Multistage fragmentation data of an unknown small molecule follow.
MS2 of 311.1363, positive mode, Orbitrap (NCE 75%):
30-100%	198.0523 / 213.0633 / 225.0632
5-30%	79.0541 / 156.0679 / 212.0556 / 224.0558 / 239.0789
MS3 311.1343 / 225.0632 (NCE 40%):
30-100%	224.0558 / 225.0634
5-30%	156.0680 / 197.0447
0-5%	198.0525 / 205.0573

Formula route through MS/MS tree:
C16H18F3N2O+, minus C5H10O gives C11H8F3N2+
- Adduct: [M+H]+
- What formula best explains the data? C16H17F3N2O
- 2D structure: OCC1CCCN(c2ccnc3cc(C(F)(F)F)ccc23)C1
- Which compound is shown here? {1-[7-(trifluoromethyl)quinolin-4-yl]piperidin-3-yl}methanol
